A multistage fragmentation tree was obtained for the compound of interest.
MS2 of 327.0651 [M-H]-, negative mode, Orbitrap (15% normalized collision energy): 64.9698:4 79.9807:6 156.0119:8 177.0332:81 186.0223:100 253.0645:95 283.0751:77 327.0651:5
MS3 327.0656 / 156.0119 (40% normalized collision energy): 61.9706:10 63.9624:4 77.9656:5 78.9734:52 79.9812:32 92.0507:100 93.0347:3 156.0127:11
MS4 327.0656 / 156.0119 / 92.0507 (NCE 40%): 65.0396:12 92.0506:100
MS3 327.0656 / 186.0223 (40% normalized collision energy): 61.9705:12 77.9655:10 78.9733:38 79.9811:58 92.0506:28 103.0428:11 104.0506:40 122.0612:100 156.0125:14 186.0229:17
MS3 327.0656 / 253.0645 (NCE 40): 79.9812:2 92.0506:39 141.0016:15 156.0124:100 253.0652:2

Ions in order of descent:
C13H15N2O6S-, minus C7H9NO4 gives C6H6NO2S-
C13H15N2O6S-, minus C6H7NO3 gives C7H8NO3S-
C13H15N2O6S-, minus C2H2O3 gives C11H13N2O3S-
Which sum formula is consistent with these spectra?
C13H16N2O6S
Which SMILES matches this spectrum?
COc1ccc(S(=O)(=O)NC2CC(=O)N(C)C2)cc1C(=O)O
